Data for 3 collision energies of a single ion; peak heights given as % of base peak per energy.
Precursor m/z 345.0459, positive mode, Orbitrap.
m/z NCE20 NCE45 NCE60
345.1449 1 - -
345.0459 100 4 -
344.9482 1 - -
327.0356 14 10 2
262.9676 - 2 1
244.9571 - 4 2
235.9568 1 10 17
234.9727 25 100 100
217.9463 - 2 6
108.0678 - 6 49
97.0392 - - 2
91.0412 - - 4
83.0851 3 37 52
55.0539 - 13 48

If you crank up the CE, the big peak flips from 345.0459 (C13H18IN2O+) to 234.9727 (C6H8IN2+).
Q: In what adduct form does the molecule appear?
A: [M+H]+
Q: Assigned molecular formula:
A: C13H17IN2O
Q: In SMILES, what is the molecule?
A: Cc1nc(NC(=O)C2CCCCC2)ccc1I
